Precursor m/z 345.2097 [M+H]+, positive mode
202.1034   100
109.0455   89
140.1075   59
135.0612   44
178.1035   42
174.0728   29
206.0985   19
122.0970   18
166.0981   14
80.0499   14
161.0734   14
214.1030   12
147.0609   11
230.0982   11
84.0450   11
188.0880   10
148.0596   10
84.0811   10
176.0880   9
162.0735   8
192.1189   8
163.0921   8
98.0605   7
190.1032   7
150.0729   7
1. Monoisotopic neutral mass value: 344.2012
2. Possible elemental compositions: C10H28N6O7 (+1.4 ppm), C19H25FN4O (+3.4 ppm), C19H33FS2 (+4.8 ppm); 30 CHNOPSFCl formulas within 10 ppm
3. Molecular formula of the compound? C19H25FN4O
4. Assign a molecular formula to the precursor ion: C19H26FN4O+
5. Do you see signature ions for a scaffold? 109.0455 = fluorobenzyl
6. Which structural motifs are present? amide; benzene ring; pyrrolidine; aryl fluoride
7. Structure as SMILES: CC(C)CCn1cc(C(=O)N2CCCC2Cc2ccc(F)cc2)nn1
8. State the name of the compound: 4-{2-[(4-fluorophenyl)methyl]pyrrolidine-1-carbonyl}-1-(3-methylbutyl)-1H-1,2,3-triazole
9. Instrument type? Bruker timsTOF Pro 2
10. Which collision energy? 40 eV
11. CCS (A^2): 182.7
